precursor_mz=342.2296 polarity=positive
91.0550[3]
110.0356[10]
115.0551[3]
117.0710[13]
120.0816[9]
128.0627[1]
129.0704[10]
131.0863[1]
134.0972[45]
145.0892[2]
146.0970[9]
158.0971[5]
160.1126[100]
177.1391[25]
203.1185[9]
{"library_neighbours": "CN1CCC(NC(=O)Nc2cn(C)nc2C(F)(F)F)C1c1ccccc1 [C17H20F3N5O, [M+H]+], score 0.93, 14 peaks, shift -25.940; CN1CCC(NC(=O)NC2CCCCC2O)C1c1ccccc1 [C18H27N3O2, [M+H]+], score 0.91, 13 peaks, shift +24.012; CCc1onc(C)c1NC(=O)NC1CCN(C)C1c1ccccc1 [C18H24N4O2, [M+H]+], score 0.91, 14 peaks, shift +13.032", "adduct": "[M+H]+", "formula": "C19H27N5O", "precursor_ion": "C19H28N5O+", "fragments": "177.1391 C11H17N2+, 160.1126 C11H14N+, 134.0972 C9H12N+, 129.0704 C10H9+, 117.0710 C9H9+", "smiles": "C(=O)(Nc1cnn(C(C)(C)C)c1)NC1CCN(C)C1c1ccccc1", "instrument": "Bruker timsTOF Pro 2", "collision_energy": "40 eV", "ccs": "192.2"}
